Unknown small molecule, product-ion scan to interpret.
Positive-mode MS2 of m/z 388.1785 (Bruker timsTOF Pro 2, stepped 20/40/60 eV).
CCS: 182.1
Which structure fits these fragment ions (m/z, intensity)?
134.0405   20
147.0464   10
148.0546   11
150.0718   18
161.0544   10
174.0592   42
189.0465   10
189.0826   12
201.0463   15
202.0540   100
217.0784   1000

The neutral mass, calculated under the [M+H]+ assumption, is 388.1785 - 1.0073 = 387.1712 Da.
Formula: C19H22FN5O3, +1.4 ppm, RDBE 11 (one of 78 candidates at 10 ppm).
My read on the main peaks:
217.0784 C12H10FN2O+, loss of C7H13N3O2
174.0592 C10H7FN2+, loss of C9H16N3O3
Substructures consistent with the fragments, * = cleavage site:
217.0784 *C(=O)c1cnn(-c2ccc(F)cc2)c1CC
174.0592 *Cc1c(*)cnn1-c1ccc(F)cc1
Output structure CCc1c(C(=O)N(C)Cc2nc(CCOC)no2)cnn1-c1ccc(F)cc1, formula C19H22FN5O3.
